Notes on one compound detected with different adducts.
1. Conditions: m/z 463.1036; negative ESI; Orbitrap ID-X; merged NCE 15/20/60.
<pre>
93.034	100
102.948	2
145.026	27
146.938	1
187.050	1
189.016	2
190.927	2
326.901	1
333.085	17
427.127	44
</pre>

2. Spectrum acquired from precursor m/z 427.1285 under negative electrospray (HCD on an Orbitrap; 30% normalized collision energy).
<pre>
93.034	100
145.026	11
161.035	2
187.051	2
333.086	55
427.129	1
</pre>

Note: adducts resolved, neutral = 428.1342 from 463.1036 as [M+Cl]-, 428.1358 from 427.1285 as [M-H]-.
- Molecular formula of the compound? C23H19F3N2O3
- Main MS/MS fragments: from the [M-H]- precursor, 333.086 C17H12F3N2O2-; 145.026 C7H4F3-; 93.034 C6H5O-
- Molecular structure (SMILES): FC(F)(F)c1ccccc1C(=O)Nc1ccccc1C(=O)NCCOc1ccccc1
